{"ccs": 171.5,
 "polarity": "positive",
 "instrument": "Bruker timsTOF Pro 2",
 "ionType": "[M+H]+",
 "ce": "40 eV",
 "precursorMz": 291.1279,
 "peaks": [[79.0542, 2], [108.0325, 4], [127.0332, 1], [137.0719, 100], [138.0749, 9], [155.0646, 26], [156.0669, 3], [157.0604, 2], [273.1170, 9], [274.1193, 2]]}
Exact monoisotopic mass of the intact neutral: 290.1201
Annotated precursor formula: C14H19N4OS+
In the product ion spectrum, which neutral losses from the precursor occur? H2O (water) to 273.1170
Molecular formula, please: C14H18N4OS
Please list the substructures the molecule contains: amide; pyrazole; thiazole
Elucidated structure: CCCc1cc(C(=O)Nc2nc3c(s2)CCCC3)[nH]n1
